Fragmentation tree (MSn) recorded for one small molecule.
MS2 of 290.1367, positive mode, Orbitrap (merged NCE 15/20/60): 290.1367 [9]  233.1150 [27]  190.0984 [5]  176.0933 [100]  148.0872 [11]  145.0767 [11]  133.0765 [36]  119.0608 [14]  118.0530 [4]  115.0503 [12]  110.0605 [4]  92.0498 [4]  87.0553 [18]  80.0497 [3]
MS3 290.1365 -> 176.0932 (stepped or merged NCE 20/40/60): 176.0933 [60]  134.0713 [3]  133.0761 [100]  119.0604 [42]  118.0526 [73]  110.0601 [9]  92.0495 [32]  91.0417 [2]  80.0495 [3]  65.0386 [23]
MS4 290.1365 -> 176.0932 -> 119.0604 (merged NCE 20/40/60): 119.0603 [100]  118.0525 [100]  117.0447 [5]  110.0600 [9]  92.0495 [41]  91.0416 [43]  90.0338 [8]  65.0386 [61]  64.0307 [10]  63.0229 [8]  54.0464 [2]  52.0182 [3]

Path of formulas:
C12H16N7O2+ -(C4H6N2O2)-> C8H10N5+ -(CH3N3)-> C7H7N2+
adduct	[M+H]+
formula	C12H15N7O2
smiles	Cn1nnnc1-c1cccc(NC(=O)CNC(=O)CN)c1
